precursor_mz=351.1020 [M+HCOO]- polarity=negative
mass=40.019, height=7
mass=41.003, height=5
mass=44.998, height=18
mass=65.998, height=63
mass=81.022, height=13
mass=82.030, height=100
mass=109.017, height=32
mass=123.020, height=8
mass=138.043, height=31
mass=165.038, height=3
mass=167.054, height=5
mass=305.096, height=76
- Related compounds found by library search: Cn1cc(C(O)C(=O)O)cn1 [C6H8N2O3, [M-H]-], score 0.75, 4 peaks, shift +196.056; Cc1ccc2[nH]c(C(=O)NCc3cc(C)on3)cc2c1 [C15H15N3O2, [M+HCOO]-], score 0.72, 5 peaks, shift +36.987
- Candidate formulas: C15H18N2O3S (-0.1 ppm), C13H20F2N2S2 (+0.7 ppm), C10H19ClN6OS (+2.7 ppm); 28 CHNOPSFCl formulas within 5 ppm
- Elemental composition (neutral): C15H18N2O3S
- Structure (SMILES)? Cc1oncc1C(=O)NCC1(c2cccs2)CCOCC1
- MS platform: Orbitrap ID-X, MSn scans merged into one pseudo-MS2
- Energy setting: stepped or merged NCE 15/20/40/60
